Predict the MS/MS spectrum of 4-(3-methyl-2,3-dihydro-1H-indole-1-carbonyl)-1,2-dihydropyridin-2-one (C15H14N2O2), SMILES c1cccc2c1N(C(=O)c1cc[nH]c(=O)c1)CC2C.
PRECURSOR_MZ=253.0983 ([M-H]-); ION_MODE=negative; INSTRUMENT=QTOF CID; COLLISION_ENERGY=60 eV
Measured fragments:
# high, >30%
93.022 [C5H3NO-] 116.051 [C8H6N-]
# mid, 5-30%
94.031 [C5H4NO-] 130.066 [C9H8N-]
Collision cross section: 165.2
